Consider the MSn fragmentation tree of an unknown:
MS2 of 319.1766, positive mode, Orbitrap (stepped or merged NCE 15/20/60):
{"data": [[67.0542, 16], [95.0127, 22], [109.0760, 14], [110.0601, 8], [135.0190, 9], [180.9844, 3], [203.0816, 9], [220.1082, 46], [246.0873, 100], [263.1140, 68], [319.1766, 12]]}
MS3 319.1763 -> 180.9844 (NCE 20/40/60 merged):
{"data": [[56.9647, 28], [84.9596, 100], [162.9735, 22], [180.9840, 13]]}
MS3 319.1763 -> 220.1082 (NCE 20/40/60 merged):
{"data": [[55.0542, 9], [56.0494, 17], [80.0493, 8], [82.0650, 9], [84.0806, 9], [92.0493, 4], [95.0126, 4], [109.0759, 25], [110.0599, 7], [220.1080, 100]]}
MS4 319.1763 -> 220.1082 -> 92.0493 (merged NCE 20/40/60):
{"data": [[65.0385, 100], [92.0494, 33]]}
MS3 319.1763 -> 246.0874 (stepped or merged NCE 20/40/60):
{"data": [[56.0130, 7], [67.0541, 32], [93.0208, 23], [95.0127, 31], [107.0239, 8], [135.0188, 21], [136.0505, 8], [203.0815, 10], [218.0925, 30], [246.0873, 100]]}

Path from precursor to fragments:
C16H23N4O3+ -(C5H9NO)-> C11H14N3O2+ -(C5H8N2O2)-> C6H6N+
C16H23N4O3+ -(C4H11N)-> C12H12N3O3+
- Which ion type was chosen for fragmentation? [M+H]+
- Composition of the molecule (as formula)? C16H22N4O3
- Proposed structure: CC(C)(C)NC(=O)N1CCC(c2nnc(-c3ccco3)o2)CC1
